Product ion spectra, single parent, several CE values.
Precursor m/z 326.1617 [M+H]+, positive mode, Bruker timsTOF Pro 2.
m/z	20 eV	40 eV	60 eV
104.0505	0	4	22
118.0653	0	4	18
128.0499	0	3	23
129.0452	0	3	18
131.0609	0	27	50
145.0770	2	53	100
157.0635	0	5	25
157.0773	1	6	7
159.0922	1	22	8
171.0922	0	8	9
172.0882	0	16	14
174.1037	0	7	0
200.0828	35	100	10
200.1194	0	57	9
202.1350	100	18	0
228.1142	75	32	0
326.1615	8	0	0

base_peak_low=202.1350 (C12H16N3+); base_peak_high=145.0770 (C9H9N2+)
{"fragments": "228.1142 C13H14N3O+, 202.1350 C12H16N3+, 200.1194 C12H14N3+, 200.0828 C11H10N3O+, 172.0882 C10H10N3+, 159.0922 C10H11N2+, 145.0770 C9H9N2+, 131.0609 C8H7N2+", "formula": "C17H19N5O2", "smiles": "N#Cc1ccccc1N1CCCN(C(=O)NCc2ccon2)CC1"}
